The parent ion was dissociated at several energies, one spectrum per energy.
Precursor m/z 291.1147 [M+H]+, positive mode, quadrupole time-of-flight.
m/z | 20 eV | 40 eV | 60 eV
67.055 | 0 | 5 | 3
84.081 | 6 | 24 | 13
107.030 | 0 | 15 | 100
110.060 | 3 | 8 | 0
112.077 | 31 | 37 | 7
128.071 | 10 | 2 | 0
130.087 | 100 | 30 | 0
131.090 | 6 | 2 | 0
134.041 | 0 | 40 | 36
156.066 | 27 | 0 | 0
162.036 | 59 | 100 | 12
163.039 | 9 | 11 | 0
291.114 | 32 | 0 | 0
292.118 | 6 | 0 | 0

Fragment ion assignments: 162.036 C9H5FNO+, 156.066 C7H10NO3+, 134.041 C8H5FN+, 130.087 C6H12NO2+, 112.077 C6H10NO+, 84.081 C5H10N+. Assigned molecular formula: C15H15FN2O3. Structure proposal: C1CC(C(=O)O)CCN1C(=O)c1cc2c(F)cccc2[nH]1. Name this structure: 1-(4-fluoro-1H-indole-2-carbonyl)piperidine-4-carboxylic acid.
